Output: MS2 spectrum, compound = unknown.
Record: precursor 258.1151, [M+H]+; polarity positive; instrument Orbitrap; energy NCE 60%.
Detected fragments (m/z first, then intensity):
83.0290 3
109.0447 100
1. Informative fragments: 109.0447 = fluorobenzyl
2. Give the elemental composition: C13H12FN5
3. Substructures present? benzene ring, imidazole, pyrimidine, aryl fluoride
4. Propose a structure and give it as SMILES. C(c1ccccc1F)n1cnc2c(NC)ncnc21
